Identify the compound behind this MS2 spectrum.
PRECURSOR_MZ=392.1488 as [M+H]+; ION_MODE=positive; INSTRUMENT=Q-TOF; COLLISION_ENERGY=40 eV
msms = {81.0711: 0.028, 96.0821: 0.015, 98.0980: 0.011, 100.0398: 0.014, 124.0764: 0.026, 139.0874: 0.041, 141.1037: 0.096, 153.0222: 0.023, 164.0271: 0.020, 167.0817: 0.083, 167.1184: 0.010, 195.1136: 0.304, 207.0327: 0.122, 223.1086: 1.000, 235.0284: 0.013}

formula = C18H22ClN5O3
smiles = NC(=O)NCC1CCCN(C(=O)CCc2nc(-c3ccc(Cl)cc3)no2)C1
